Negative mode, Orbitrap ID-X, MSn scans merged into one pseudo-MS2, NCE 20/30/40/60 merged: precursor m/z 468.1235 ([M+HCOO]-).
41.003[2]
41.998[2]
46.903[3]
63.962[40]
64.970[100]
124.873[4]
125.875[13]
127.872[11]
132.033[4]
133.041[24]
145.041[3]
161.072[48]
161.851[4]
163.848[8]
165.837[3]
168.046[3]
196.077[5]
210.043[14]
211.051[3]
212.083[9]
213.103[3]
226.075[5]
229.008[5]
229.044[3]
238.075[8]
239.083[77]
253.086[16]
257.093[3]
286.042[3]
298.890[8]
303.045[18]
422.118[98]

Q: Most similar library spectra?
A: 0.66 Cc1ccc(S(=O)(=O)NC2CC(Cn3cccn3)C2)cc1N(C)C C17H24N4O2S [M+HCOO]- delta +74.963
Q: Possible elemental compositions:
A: C22H21N3O4S (0.0 ppm), C18H24ClF2NO6 (-1.7 ppm), C17H28Cl2N3O3P (+1.8 ppm), C18H28F2NO2PS2 (-3.3 ppm); 102 CHNOPSFCl formulas within 5 ppm
Q: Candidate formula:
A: C22H21N3O4S
Q: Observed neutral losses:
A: CH2O2 (formic acid from the adduct) to 422.118
Q: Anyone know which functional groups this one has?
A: lactam; sulfonamide; benzene ring; pyridine
Q: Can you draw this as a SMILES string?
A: CCN1C(=O)c2cc(S(=O)(=O)NCc3cccc(C)c3)ccc2Oc2cccnc21
Q: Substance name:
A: 11-ethyl-N-(3-methylbenzyl)-10-oxo-10,11-dihydropyrido[3,2-b][1,4]benzoxazepine-8-sulfonamide
